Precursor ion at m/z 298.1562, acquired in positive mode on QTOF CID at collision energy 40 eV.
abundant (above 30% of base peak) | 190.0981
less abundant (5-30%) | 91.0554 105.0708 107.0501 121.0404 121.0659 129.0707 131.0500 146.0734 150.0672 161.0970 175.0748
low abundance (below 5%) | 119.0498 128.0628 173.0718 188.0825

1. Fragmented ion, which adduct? [M+H]+
2. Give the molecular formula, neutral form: C17H19N3O2
3. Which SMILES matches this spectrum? COc1ccc(C2CCCN2c2cc(C(N)=O)ccn2)cc1
